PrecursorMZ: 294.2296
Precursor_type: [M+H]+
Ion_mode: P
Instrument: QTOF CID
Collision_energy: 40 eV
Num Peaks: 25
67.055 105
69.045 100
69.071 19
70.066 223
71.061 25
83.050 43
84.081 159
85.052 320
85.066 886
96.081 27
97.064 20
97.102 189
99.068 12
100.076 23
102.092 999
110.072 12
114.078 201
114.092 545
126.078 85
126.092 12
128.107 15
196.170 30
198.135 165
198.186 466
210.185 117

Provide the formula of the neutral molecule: C15H27N5O
Known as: 4-methyl-N-[(2-methyl-2H-1,2,3,4-tetrazol-5-yl)methyl]-N-[(oxolan-2-yl)methyl]cyclohexan-1-amine
Write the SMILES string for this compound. CC1CCC(N(Cc2nnn(C)n2)CC2CCCO2)CC1
